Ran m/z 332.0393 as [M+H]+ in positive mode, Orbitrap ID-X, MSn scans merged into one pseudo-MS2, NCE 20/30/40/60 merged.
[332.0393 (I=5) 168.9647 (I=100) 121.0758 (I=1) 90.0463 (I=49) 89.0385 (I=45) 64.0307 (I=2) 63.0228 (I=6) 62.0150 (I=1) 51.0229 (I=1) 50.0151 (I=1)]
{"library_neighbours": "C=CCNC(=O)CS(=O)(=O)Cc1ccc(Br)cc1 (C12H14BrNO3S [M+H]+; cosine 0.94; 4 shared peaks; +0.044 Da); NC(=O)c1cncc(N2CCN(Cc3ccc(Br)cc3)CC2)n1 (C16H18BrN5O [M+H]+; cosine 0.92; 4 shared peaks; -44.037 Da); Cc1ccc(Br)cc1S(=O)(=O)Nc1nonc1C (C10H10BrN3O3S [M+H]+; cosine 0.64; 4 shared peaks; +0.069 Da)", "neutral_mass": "331.0320", "formula": "C15H14BrN3O", "fragments": "168.9647 C7H6Br+, 90.0463 C7H6+, 89.0385 C7H5+", "smiles": "O=C(NCc1ccc(Br)cc1)c1cc(C2CC2)ncn1", "name": "N-[(4-Bromophenyl)methyl]-6-cyclopropylpyrimidine-4-carboxamide"}
